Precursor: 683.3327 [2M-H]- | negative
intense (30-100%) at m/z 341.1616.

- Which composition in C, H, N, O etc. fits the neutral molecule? C18H22N4O3
- Can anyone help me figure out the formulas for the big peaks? 341.1616 C18H21N4O3-
- Instrument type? Bruker timsTOF Pro 2
- Which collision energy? 20 eV
- CCS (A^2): 259.7
